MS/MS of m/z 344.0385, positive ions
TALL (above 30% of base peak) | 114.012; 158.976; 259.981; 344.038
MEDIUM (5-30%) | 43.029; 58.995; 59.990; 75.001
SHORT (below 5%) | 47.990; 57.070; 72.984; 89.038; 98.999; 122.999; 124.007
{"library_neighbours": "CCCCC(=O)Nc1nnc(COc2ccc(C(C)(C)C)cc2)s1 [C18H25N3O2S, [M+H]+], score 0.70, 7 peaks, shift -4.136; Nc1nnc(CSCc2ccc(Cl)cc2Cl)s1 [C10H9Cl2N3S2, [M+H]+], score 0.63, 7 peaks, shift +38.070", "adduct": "[M+H]+", "candidate_formulas": "C14H15Cl2N3OS (-0.2 ppm), C15H4F3N5O2 (-1.4 ppm), C12H10F5NO3S (+3.1 ppm), C12H13F4NO2S2 (-3.4 ppm); 57 CHNOPSFCl formulas within 5 ppm", "formula": "C14H15Cl2N3OS", "groups": "amide; benzene ring; aryl chloride", "smiles": "CCCCC(=O)Nc1nnc(Cc2ccc(Cl)cc2Cl)s1", "instrument": "Orbitrap ID-X, MSn scans merged into one pseudo-MS2", "collision_energy": "NCE 20/30/40/60 merged"}
